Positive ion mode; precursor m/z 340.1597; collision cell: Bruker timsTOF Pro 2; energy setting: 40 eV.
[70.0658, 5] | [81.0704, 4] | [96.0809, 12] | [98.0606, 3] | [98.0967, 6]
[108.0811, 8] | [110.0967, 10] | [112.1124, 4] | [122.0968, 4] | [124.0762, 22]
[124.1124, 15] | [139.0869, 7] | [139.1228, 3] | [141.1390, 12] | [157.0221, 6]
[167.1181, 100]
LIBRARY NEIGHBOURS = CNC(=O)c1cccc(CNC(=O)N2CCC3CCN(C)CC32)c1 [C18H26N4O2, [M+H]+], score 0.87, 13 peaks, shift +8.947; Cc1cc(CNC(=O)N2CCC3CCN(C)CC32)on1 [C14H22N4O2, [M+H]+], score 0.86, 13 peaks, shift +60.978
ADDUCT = [M+H]+
FORMULA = C17H23ClFN3O
PRECURSOR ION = C17H24ClFN3O+
FRAGMENTS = 167.1181 C9H15N2O+, 124.1124 C8H14N+, 124.0762 C7H10NO+
DIAGNOSTIC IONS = 70.0658 = pyrrolinium (proline/pyrrolidine immonium)
SMILES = CN1CCC2(CCN(C(=O)NCCc3ccc(F)cc3Cl)C2)C1
